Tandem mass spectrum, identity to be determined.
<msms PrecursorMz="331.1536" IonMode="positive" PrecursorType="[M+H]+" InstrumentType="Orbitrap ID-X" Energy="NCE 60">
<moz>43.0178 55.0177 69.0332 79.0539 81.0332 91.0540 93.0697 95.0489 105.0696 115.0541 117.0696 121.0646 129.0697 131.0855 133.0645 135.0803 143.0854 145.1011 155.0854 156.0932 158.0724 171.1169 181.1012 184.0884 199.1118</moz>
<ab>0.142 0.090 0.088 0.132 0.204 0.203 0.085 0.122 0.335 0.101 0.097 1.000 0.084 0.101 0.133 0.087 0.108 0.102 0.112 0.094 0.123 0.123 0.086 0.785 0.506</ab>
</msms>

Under [M+H]+, neutral M equals 331.1536 - 1.0073 = 330.1463 Da.
Considering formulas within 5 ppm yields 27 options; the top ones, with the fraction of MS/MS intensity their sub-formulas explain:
C19H22O5 -1.2 ppm, 100%
C13H23N4O4P +1.9 ppm, 98%
C20H23FOS +2.9 ppm, 100%
C10H16F2N10O -4.1 ppm, 100%
Tied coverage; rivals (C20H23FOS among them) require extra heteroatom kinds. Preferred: C19H22O5, -1.2 ppm, RDBE 9.
Product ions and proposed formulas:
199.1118 C14H15O+, loss of C5H8O4
184.0884 C13H12O+, loss of C6H11O4
121.0646 C8H9O+, loss of C11H14O4
105.0696 C8H9+, loss of C11H14O5
81.0332 C5H5O+, loss of C14H18O4
Output: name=5'-(furan-3-yl)-4a-hydroxy-4,7-dimethylspiro[5,6,7,8a-tetrahydro-1H-naphthalene-8,3'-oxolane]-2,2'-dione; formula=C19H22O5; smiles=C12(CC(c3ccoc3)OC1=O)C(C)CCC1(O)C(C)=CC(=O)CC12
Biosynthetic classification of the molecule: Terpenoids; Diterpenoids; Colensane and Clerodane diterpenoids
